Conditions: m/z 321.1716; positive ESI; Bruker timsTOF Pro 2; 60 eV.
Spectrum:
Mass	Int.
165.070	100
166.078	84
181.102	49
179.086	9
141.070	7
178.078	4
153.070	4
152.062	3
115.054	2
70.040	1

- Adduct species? [M+H]+
- exact_mass_neutral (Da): 320.1637
- Formula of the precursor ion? C19H21N4O+
- Identify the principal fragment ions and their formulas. 181.102 C14H13+, 179.086 C14H11+, 178.078 C14H10+, 166.078 C13H10+, 165.070 C13H9+
- Which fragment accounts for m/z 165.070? C13H9+
- Neutral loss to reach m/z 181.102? C5H8N4O
- Which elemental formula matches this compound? C19H20N4O
- double_bond_equivalents: 12
- Groups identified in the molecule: amide, benzene ring
- Structure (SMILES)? Cc1cccc(-c2cccc(CNC(=O)CCn3cncn3)c2)c1
